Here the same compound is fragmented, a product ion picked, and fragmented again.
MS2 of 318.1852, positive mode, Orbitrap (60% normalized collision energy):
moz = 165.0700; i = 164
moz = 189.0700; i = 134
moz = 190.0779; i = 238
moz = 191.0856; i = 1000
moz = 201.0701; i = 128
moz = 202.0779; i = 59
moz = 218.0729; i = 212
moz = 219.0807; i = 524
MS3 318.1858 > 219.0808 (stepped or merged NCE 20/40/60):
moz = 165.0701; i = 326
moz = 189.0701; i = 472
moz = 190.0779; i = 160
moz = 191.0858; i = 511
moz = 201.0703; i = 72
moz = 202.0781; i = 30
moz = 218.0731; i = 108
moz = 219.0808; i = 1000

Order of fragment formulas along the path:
C22H24NO+ -(C6H13N)-> C16H11O+
1. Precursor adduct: [M+H]+
2. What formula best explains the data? C22H23NO
3. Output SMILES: C1CCCCC1NC1C(=Cc2ccccc2)C(=O)c2ccccc21
4. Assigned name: (E/Z)-BCI
